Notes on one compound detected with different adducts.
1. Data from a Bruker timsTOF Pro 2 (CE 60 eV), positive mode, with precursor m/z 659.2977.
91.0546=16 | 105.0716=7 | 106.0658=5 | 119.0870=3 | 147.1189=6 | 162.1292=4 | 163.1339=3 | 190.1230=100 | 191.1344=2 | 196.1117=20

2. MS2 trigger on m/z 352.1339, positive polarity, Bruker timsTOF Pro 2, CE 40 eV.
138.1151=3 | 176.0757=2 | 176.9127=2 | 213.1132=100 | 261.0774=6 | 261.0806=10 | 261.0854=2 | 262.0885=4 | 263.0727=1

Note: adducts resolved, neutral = 329.1452 from 659.2977 as [2M+H]+, 329.1447 from 352.1339 as [M+Na]+.
{"formula": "C19H23NO2S", "fragments": "from the [2M+H]+ precursor, 190.1230 C12H16NO+, 162.1292 C11H16N+, 106.0658 C7H8N+, 91.0546 C7H7+", "smiles": "CCC(C)C(=O)Nc1cccc(CS(=O)Cc2ccccc2)c1"}
